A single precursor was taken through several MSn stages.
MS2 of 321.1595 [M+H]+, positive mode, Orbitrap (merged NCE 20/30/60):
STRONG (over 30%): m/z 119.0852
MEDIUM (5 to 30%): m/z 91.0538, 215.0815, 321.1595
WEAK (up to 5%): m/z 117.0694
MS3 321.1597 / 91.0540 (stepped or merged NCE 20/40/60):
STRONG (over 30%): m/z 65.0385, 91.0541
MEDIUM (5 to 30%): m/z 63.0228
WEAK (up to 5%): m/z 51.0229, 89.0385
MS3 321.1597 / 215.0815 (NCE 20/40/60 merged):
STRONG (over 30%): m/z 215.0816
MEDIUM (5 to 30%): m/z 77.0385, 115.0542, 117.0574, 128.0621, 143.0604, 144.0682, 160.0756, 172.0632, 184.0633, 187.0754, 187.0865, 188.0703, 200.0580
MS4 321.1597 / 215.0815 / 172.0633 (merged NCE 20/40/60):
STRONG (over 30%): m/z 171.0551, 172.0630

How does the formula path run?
C20H21N2O2+, minus C13H14N2O2 gives C7H7+
C20H21N2O2+, minus C8H10 gives C12H11N2O2+, minus C2H3O gives C10H8N2O+
formula: C20H20N2O2
smiles: COc1cccc(-c2ccc(=O)n(Cc3cc(C)ccc3C)n2)c1
